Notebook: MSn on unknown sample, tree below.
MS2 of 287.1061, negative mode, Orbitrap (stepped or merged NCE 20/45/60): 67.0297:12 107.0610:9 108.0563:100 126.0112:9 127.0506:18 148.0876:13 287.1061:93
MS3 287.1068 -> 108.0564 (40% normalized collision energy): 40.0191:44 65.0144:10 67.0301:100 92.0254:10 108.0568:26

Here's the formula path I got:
C15H16ClN4- -(C10H10ClN)-> C5H6N3-
Adduct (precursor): [M-H]-. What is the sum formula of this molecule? C15H17ClN4. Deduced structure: Cc1nccc(NC2CCN(c3ccc(Cl)cc3)C2)n1.
